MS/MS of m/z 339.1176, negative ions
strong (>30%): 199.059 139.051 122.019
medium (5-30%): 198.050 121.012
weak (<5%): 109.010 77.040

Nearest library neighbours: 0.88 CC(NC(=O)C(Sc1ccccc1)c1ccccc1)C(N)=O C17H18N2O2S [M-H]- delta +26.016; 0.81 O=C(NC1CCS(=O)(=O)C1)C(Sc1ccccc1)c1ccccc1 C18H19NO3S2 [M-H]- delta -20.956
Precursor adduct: [M-H]-
Anyone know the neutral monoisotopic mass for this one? 340.1245
What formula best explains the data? C19H20N2O2S
Q: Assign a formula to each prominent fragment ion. 199.059 C13H11S-; 139.051 C6H7N2O2-; 122.019 C7H6S-
Q: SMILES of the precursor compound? O=C(CNC(=O)C(Sc1ccccc1)c1ccccc1)NC1CC1
Instrument: Bruker timsTOF Pro 2
Which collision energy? 40 eV
CCS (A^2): 184.7
